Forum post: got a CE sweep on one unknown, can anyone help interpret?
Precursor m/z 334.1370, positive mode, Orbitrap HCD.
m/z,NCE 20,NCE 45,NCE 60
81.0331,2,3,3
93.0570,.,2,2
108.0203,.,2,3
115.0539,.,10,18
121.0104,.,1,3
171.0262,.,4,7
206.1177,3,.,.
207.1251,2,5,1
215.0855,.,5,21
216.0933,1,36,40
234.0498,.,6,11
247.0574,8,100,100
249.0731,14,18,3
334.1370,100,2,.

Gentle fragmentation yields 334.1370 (C20H20N3S+) as the main ion, while stronger fragmentation makes 247.0574 (C17H11S+) the main ion.
What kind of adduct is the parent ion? [M+H]+. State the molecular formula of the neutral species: C20H19N3S. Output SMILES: c1cc(Sc2ccccc2CNC2=NCCN2)c2ccccc2c1.
